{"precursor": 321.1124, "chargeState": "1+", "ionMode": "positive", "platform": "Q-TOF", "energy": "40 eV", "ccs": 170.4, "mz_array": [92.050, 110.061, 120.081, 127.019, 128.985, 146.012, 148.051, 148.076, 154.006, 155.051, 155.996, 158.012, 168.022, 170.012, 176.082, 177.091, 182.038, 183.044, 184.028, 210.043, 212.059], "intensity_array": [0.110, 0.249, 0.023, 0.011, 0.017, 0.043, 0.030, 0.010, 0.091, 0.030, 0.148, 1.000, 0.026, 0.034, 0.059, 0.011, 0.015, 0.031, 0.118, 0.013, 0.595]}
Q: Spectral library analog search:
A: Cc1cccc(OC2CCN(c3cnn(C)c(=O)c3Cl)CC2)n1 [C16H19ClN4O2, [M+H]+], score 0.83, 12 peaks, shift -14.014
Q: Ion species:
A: [M+H]+
Q: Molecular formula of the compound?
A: C15H17ClN4O2
Q: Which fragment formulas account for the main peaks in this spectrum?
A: 212.059 C9H11ClN3O+; 184.028 C7H7ClN3O+; 158.012 C5H5ClN3O+; 155.996 C5H3ClN3O+; 110.061 C6H8NO+
Q: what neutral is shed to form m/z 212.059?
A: C6H7NO
Q: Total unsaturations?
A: 9
Q: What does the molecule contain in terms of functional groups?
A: pyridine; piperidine; aryl chloride
Q: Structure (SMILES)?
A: Cc1cccc(OC2CCN(c3cn[nH]c(=O)c3Cl)CC2)n1
